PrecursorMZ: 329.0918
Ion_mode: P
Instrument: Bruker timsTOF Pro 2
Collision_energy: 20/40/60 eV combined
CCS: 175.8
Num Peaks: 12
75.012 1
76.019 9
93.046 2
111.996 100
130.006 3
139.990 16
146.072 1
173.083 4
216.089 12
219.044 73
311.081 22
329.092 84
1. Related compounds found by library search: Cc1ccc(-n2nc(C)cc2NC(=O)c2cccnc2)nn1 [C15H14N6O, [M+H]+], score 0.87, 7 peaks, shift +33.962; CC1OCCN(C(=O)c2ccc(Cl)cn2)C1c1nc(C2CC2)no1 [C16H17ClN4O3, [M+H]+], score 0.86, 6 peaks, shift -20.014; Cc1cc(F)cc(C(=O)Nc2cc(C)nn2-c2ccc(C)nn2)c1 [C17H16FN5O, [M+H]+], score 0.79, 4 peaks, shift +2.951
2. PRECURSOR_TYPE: [M+H]+
3. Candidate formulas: C15H13ClN6O (+1.8 ppm), C15H21ClN2S2 (+3.2 ppm), C10H18F5O4P (-5.4 ppm), C18H17O4P (-5.9 ppm), C10H13FN8O2S (-6.4 ppm); 84 CHNOPSFCl formulas within 10 ppm
4. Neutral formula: C15H13ClN6O
5. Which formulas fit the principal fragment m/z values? 311.081 C15H12ClN6+, 219.044 C10H8ClN4+, 216.089 C10H10N5O+, 173.083 C9H9N4+, 139.990 C6H3ClNO+, 111.996 C5H3ClN+, 76.019 C5H2N+
6. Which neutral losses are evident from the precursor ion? H2O (water) to 311.081
7. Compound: 5-chloro-N-[3-methyl-1-(6-methylpyridazin-3-yl)-1H-pyrazol-5-yl]pyridine-2-carboxamide
8. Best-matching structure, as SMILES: c1cc(Cl)cnc1C(=O)Nc1cc(C)nn1-c1ccc(C)nn1
